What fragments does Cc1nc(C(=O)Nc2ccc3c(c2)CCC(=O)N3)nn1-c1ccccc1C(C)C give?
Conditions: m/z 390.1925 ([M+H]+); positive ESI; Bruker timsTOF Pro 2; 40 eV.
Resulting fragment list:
{"mz": [91.0550, 158.0973, 159.0938, 228.1144, 246.1248, 372.1826], "RelativeIntensity": [3, 4, 2, 100, 9, 17]}
